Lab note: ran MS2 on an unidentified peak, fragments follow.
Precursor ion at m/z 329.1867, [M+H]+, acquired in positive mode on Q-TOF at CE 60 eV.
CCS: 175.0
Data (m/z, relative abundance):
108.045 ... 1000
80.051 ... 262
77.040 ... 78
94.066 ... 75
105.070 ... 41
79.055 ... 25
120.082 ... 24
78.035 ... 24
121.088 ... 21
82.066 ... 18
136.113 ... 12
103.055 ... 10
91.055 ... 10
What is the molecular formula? C19H24N2O3
Any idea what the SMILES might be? Cn1cccc1C(=O)N1CC(COc2ccccc2)OC(C)(C)C1
